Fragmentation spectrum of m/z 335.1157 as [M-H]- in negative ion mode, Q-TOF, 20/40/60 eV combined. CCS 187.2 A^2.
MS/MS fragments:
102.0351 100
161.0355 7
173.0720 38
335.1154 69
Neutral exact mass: 336.1222. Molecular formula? C18H16N4O3. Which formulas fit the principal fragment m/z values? 173.0720 C10H9N2O-, 161.0355 C8H5N2O2-, 102.0351 C7H4N-. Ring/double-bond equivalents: 13. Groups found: amide, benzene ring. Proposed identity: N-(4-carbamoylphenyl)-3-ethyl-4-oxo-3,4-dihydrophthalazine-1-carboxamide. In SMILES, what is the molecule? CCn1nc(C(=O)Nc2ccc(C(N)=O)cc2)c2ccccc2c1=O.
